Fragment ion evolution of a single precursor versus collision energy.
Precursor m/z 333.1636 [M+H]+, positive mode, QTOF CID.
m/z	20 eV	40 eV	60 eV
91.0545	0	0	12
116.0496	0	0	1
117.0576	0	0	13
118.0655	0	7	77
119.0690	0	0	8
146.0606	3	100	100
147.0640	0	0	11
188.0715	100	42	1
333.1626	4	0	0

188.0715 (C11H10NO2+) dominates at low energy and 146.0606 (C9H8NO+) at high energy.
Which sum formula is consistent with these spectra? C18H24N2O2S. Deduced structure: CCSC1CCCC1NC(=O)c1ccc2c(c1)CCN2C(C)=O. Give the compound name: 1-acetyl-N-[2-(ethylsulfanyl)cyclopentyl]-2,3-dihydro-1H-indole-5-carboxamide.
